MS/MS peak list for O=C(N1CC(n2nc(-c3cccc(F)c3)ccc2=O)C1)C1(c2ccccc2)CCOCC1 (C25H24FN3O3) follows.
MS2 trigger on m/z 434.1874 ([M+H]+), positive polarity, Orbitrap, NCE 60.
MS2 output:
mz=91.054 | abundance=44
mz=105.070 | abundance=21
mz=117.070 | abundance=17
mz=131.085 | abundance=30
mz=133.045 | abundance=17
mz=143.085 | abundance=19
mz=191.061 | abundance=57
mz=217.077 | abundance=41
mz=229.077 | abundance=28
mz=234.112 | abundance=19
mz=235.119 | abundance=12
mz=247.088 | abundance=100
